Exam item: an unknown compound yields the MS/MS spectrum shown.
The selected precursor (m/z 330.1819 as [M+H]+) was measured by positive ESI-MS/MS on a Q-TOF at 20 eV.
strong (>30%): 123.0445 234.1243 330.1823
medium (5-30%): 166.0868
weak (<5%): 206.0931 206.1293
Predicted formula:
C18H23N3O3
Please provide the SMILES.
CCOc1cccc(N2CCN(C(=O)c3oc(C)cc3C)CC2)n1
